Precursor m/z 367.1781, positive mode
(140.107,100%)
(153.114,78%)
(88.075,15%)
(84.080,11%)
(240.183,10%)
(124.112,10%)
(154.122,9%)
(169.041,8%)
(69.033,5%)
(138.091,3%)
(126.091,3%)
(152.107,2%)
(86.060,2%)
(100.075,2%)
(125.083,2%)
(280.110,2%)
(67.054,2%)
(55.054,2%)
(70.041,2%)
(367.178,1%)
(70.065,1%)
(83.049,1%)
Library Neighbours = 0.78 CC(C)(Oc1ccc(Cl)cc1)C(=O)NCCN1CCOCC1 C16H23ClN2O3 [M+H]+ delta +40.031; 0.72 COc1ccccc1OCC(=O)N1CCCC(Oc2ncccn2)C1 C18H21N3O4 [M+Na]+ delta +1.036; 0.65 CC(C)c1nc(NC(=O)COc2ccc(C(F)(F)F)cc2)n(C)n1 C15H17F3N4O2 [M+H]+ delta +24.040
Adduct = [M+H]+
Candidate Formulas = C17H29ClF2N2S (+0.1 ppm), C18H27N2O4P (-0.1 ppm), C19H27ClN2O3 (-0.5 ppm); 32 CHNOPSFCl formulas within 5 ppm
Formula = C19H27ClN2O3
Fragments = 153.114 C9H15NO+; 140.107 C8H14NO+; 88.075 C4H10NO+
Smiles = CC(C)(Oc1ccc(Cl)cc1)C(=O)NCC1(N2CCOCC2)CCC1
Instrument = Orbitrap ID-X
Collision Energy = NCE 45%
